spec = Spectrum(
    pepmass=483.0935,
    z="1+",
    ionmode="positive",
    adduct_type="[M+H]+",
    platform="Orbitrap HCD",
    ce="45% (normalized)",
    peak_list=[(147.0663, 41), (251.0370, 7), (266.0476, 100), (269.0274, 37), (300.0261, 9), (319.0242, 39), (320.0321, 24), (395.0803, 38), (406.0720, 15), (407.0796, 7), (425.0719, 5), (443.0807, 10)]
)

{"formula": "C23H14ClF3N6O", "smiles": "[O-][n+]1cccc(-c2nc3c(Cl)cccc3cc2C(Nc2ncnc3cccnc23)C(F)(F)F)c1", "name": "Seletalisib"}
